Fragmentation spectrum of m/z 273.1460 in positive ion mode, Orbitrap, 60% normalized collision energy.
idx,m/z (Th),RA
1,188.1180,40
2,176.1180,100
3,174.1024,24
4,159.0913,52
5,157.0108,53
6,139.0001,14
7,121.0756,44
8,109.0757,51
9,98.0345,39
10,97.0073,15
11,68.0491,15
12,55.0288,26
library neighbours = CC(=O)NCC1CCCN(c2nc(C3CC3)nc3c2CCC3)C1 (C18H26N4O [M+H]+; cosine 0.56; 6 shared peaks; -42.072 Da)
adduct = [M+H]+
formula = C13H16N6O
fragments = 188.1180 C11H14N3+, 176.1180 C10H14N3+, 174.1024 C10H12N3+, 159.0913 C10H11N2+, 121.0756 C7H9N2+, 98.0345 C3H4N3O+
smiles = O=c1[nH]nc(CNc2nc(C3CC3)nc3c2CCC3)[nH]1
